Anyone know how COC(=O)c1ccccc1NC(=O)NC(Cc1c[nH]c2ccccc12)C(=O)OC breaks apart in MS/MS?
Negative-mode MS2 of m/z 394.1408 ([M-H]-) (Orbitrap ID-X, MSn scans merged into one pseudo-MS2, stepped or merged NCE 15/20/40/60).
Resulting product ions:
41.9982:0.69 CNO-
44.9977:0.08 CHO2-
92.0499:0.18 C6H6N-
116.0498:0.49 C8H6N-
120.0447:0.13 C7H6NO-
135.0318:0.10 C7H5NO2-
140.0499:0.10 C10H6N-
142.0655:0.12 C10H8N-
150.0550:0.44 C8H8NO2-
157.0398:0.34 C9H5N2O-
161.0348:0.33 C8H5N2O2-
168.0447:0.33 C11H6NO-
201.0295:0.62 C10H5N2O3-
205.0609:0.08 C10H9N2O3-
217.0965:0.13 C12H13N2O2-
232.0476:0.16 C11H8N2O4-
233.0553:1.00 C11H9N2O4-
245.0554:0.76 C12H9N2O4-
319.1069:0.20 C19H15N2O3-
362.1124:0.80 C20H16N3O4-
